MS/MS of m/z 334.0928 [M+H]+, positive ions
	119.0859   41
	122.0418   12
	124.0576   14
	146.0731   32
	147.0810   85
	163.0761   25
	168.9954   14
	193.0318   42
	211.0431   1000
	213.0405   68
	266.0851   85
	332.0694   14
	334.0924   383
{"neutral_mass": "333.0846", "formula": "C14H17F2NO4S", "fragments": "266.0851 C13H16NO3S+; 193.0318 C10H9O2S+; 147.0810 C10H11O+; 146.0731 C10H10O+; 119.0859 C9H11+", "groups": "sulfonamide, benzene ring", "smiles": "C1(C)(C)Cc2cccc(S(=O)(=O)N3CC(OC(F)F)C3)c2O1", "instrument": "Bruker timsTOF Pro 2", "collision_energy": "20 eV", "ccs": "167.7"}
